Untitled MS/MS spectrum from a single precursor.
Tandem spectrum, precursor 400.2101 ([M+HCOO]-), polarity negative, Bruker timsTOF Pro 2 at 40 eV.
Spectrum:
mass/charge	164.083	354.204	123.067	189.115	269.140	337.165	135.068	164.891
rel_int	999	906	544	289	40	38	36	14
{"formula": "C18H25N7O", "groups": "amide, pyridine, pyrrolidine, pyrimidine", "smiles": "CNc1cc(N2CCCC2CNc2ccc(C(=O)N(C)C)cn2)ncn1", "name": "N,N-dimethyl-6-[({1-[6-(methylamino)pyrimidin-4-yl]pyrrolidin-2-yl}methyl)amino]pyridine-3-carboxamide"}
